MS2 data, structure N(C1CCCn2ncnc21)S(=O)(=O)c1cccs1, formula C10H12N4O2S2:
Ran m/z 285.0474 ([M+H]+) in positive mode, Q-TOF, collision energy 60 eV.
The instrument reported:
68.0495 <38>,
69.0450 <4>,
70.0396 <4>,
78.0337 <14>,
82.9949 <13>,
95.0605 <12>,
96.0560 <4>,
98.9902 <22>,
107.0475 <5>,
109.0508 <4>,
120.0562 <9>,
122.0717 <100>,
146.9572 <6>
Ion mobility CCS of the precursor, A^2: 157.1
